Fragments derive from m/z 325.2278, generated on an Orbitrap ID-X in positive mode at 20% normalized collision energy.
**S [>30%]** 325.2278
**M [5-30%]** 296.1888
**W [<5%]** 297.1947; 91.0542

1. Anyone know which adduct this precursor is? [M+H]+
2. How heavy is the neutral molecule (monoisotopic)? 324.2202
3. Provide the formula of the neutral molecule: C21H28N2O
4. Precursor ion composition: C21H29N2O+
5. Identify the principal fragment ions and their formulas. 296.1888 C19H24N2O+
6. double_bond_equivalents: 9
7. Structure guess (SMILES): Cc1cc(N(CC)CC)ccc1NC(=O)CCCc1ccccc1
8. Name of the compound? N-[4-(diethylamino)-2-methylphenyl]-4-phenylbutanamide
